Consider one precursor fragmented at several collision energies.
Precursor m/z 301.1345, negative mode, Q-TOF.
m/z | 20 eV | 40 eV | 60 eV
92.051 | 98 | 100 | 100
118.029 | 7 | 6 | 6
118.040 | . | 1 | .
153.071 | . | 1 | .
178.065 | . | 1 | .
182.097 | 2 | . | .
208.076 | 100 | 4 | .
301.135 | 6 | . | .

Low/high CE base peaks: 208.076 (C14H10NO-) / 92.051 (C6H6N-).
ADDUCT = [M-H]-
FORMULA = C20H18N2O
SMILES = O=C(Cc1ccncc1)NC1CC1c1cccc2ccccc12
